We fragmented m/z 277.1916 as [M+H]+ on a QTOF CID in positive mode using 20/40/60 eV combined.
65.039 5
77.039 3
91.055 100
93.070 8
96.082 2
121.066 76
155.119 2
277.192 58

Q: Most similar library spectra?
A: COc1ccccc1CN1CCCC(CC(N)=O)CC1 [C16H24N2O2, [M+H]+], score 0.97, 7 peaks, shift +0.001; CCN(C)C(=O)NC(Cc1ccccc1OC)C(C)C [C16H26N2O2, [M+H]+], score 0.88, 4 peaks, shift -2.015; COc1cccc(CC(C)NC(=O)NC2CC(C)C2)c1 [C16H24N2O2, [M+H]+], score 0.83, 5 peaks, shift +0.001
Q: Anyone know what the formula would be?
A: C16H24N2O2
Q: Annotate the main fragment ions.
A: 121.066 C8H9O+, 93.070 C7H9+, 91.055 C7H7+, 65.039 C5H5+
Q: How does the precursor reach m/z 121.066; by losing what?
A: C8H16N2O
Q: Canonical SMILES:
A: COc1ccccc1CN1CCCC(CCC(N)=O)C1
